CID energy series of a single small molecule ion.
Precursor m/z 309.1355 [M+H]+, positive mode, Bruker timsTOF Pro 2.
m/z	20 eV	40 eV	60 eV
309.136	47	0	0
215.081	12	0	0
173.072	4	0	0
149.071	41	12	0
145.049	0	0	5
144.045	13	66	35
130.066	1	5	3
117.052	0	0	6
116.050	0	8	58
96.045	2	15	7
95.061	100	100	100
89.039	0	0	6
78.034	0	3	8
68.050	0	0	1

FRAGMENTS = 215.081 C12H11N2O2+, 149.071 C8H9N2O+, 144.045 C9H6NO+, 116.050 C8H6N+, 95.061 C5H7N2+
FORMULA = C17H16N4O2
SMILES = O=C(CCNC(=O)c1cccc2cc[nH]c12)Nc1ccncc1
